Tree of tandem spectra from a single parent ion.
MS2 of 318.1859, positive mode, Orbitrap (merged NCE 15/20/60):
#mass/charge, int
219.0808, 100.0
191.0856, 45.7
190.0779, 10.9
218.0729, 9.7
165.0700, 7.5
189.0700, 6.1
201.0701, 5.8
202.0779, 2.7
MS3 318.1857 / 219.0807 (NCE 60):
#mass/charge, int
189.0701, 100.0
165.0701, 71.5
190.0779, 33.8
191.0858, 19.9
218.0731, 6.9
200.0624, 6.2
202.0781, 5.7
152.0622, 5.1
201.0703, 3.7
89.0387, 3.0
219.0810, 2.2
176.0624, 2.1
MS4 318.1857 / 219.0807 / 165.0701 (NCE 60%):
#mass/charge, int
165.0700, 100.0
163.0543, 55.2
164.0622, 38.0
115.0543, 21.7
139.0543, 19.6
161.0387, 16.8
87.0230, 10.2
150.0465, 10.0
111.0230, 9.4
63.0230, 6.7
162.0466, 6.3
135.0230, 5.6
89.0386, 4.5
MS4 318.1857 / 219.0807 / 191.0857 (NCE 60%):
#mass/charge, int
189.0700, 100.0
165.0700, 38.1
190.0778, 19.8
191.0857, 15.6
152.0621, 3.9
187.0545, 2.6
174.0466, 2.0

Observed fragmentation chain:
C22H24NO+, minus C6H13N gives C16H11O+, minus C3H2O gives C13H9+
C22H24NO+, minus C6H13N gives C16H11O+, minus CO gives C15H11+
1. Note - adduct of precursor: [M+H]+
2. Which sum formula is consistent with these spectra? C22H23NO
3. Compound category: Indanones
4. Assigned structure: O=C1C(=Cc2ccccc2)C(NC2CCCCC2)c2ccccc21
5. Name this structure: (E/Z)-BCI
